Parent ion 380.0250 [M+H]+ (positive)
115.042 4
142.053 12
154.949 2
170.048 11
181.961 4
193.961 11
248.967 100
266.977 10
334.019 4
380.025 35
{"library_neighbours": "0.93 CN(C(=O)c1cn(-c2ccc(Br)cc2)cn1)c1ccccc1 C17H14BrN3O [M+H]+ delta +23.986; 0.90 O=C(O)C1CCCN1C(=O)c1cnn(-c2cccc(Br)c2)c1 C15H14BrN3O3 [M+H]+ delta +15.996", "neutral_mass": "379.0168", "formula": "C15H14BrN3O4", "name": "4-[1-(4-bromophenyl)-1H-imidazole-4-carbonyl]morpholine-2-carboxylic acid", "smiles": "O=C(O)C1CN(C(=O)c2cn(-c3ccc(Br)cc3)cn2)CCO1", "instrument": "Bruker timsTOF Pro 2", "collision_energy": "stepped 20/40/60 eV", "ccs": "181.1"}
